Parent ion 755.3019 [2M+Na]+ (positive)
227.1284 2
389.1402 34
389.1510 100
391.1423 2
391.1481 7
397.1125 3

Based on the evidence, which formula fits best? C21H22N2O4
Degree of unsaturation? 12
SMILES: O=C(Nc1cccc(C(=O)N2CCc3ccc(O)cc3C2)c1)C1CCCO1
Instrument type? Bruker timsTOF Pro 2
Which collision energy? 40 eV
